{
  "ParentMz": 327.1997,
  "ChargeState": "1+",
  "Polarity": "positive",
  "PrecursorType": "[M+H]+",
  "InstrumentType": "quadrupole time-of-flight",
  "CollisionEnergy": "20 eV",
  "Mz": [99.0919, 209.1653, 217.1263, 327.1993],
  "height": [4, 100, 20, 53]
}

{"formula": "C16H24F2N4O", "precursor_ion": "C16H25F2N4O+", "fragments": "217.1263 C9H15F2N4+; 209.1653 C12H21N2O+; 99.0919 C5H11N2+", "smiles": "CC1(C)CC(C(=O)N2CCN(Cc3nccn3C(F)F)CC2)C1"}
